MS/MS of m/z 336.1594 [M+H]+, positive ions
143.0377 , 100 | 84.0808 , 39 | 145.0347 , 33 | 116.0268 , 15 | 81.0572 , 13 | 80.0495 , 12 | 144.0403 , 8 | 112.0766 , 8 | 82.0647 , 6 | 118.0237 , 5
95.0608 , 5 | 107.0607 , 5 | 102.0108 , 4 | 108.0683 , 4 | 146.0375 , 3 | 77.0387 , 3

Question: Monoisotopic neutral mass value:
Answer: 335.1513
Question: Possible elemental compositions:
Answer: C19H23F2NS (+0.6 ppm), C16H22ClN5O (+2.5 ppm), C18H22FNO4 (-3.5 ppm), C11H22ClF4N5 (+6.4 ppm), C15H26ClNO5 (+6.5 ppm); 43 CHNOPSFCl formulas within 10 ppm
Question: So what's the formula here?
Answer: C16H22ClN5O
Question: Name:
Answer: 2-(4-chloro-3,5-dimethyl-1H-pyrazol-1-yl)-1-{2-[(4-methyl-1H-pyrazol-1-yl)methyl]pyrrolidin-1-yl}ethan-1-one
Question: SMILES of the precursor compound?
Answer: Cc1cnn(CC2CCCN2C(=O)Cn2nc(C)c(Cl)c2C)c1
Question: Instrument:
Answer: Bruker timsTOF Pro 2
Question: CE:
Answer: 60 eV
Question: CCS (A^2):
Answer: 174.6
